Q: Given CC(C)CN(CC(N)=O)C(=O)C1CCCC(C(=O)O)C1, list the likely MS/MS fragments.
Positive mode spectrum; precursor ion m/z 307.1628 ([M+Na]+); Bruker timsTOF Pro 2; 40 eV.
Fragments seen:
>30%: 199.105	81.070 [C6H9+]. 5-30%: 156.063	79.054 [C6H7+]. <5%: 307.162 [C14H24N2NaO4+]	225.083 [C8H14N2NaO4+]	197.090 [C7H14N2NaO3+]	183.074 [C6H12N2NaO3+]	77.039 [C6H5+].
Ion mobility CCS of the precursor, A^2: 170.6
